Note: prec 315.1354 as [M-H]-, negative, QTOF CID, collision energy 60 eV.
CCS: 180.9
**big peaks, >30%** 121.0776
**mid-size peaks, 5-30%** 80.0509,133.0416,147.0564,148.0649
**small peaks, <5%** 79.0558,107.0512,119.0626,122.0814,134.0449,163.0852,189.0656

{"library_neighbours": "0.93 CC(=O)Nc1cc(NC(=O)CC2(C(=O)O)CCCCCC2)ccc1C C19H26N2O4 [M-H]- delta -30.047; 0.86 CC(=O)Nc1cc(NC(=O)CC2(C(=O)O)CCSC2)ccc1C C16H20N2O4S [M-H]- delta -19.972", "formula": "C17H20N2O4", "smiles": "CC(=O)Nc1cc(NC(=O)C2CC=CCC2C(=O)O)ccc1C", "name": "6-[(3-acetamido-4-methylphenyl)carbamoyl]cyclohex-3-ene-1-carboxylic acid"}
